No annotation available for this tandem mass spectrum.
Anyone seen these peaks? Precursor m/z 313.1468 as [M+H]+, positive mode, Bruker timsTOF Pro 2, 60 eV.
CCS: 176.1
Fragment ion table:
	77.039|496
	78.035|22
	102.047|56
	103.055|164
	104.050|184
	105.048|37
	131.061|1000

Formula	C17H17FN4O
Name	N-(3-fluorophenyl)-2-{[(1H-indazol-6-yl)methyl](methyl)amino}acetamide
Smiles	c1n[nH]c2cc(CN(C)CC(=O)Nc3cccc(F)c3)ccc12
